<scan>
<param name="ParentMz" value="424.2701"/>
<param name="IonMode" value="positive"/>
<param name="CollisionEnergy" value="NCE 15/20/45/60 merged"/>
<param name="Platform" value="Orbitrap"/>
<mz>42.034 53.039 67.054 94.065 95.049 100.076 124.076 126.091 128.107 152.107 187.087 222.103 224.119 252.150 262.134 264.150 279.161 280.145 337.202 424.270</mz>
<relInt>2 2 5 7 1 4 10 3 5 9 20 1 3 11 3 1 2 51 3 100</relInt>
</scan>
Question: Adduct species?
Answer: [M+H]+
Question: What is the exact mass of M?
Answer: 423.2634
Question: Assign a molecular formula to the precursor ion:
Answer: C24H34N5O2+
Question: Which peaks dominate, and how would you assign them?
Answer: 280.145 C17H18N3O+, 252.150 C16H18N3+, 152.107 C9H14NO+, 128.107 C7H14NO+, 124.076 C7H10NO+, 100.076 C5H10NO+, 94.065 C6H8N+, 67.054 C5H7+
Question: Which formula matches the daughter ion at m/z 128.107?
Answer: C7H14NO+
Question: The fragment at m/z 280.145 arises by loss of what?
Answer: C7H16N2O
Question: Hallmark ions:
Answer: 100.076 = methylene-morpholinium
Question: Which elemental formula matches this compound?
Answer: C24H33N5O2
Question: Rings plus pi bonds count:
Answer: 11
Question: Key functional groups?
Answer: amide, tertiary amine, aniline nitrogen, benzene ring, piperidine, morpholine
Question: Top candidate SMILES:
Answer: Cc1ccc(-c2ccc(N3CCCC(C(=O)NCCCN4CCOCC4)C3)nn2)cc1
Question: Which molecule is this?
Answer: 1-[6-(4-METHYLPHENYL)PYRIDAZIN-3-YL]-N-[3-(MORPHOLIN-4-YL)PROPYL]PIPERIDINE-3-CARBOXAMIDE
